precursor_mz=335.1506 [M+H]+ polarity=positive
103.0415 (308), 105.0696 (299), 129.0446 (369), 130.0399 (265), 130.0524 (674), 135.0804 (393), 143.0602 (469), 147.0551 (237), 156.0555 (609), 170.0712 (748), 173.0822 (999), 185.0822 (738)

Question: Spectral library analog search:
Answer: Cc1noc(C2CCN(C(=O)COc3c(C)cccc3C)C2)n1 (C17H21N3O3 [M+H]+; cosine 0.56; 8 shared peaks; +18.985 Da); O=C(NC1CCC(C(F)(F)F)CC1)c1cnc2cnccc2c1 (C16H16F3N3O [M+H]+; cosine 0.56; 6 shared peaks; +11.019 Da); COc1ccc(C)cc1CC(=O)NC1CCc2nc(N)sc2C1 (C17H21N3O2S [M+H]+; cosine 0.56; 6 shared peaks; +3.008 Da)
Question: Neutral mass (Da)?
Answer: 334.1430
Question: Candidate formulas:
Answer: C12H18N10S (-1.0 ppm), C19H18N4O2 (+1.0 ppm), C11H19F5N4O2 (+1.5 ppm), C17H23N2O3P (-3.9 ppm), C9H25ClFN6O2P (-4.8 ppm); 29 CHNOPSFCl formulas within 5 ppm
Question: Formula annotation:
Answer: C19H18N4O2
Question: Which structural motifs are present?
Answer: amide, benzene ring
Question: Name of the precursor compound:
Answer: 2-(3,5-dimethylphenoxy)-N'-(2-quinoxalinylmethylene)acetohydrazide
Question: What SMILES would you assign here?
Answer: Cc1cc(C)cc(OCC(=O)NN=Cc2cnc3ccccc3n2)c1
Question: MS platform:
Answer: Orbitrap ID-X, MSn scans merged into one pseudo-MS2
Question: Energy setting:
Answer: merged NCE 20/30/40/60
